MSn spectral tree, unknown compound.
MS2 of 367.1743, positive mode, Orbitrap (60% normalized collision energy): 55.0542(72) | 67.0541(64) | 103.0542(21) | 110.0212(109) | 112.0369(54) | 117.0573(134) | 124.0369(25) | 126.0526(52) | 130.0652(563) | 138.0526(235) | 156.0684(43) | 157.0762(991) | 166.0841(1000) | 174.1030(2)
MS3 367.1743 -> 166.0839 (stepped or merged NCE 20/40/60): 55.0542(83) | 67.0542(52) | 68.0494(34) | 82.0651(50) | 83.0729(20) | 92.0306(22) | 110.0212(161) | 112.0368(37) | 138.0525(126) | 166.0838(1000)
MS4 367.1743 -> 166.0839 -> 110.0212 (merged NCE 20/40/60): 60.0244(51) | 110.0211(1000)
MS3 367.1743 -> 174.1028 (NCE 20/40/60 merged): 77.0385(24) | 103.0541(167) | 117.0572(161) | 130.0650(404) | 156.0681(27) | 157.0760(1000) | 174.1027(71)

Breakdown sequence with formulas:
C18H22F3N4O+ -(C11H11N3O)-> C7H11F3N+ -(C4H8)-> C3H3F3N+
C18H22F3N4O+ -(C8H10F3NO)-> C10H12N3+
Adduct:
[M+H]+
Proposed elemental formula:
C18H21F3N4O
Write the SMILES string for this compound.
O=C(NCc1ccccc1-n1cccn1)C1CCCN(CC(F)(F)F)C1
Putative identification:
N-{[2-(1H-pyrazol-1-yl)phenyl]methyl}-1-(2,2,2-trifluoroethyl)piperidine-3-carboxamide
